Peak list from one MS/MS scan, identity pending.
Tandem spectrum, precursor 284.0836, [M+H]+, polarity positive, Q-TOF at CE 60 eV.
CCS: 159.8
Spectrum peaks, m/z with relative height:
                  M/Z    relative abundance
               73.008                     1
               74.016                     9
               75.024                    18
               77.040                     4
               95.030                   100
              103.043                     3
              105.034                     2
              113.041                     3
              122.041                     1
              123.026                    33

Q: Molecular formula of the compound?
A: C15H10FN3O2
Q: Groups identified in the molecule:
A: amide; benzene ring; aryl fluoride
Q: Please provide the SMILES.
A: O=C(Nc1nonc1-c1ccccc1)c1ccc(F)cc1
Q: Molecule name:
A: 4-fluoro-N-(4-phenyl-1,2,5-oxadiazol-3-yl)benzamide
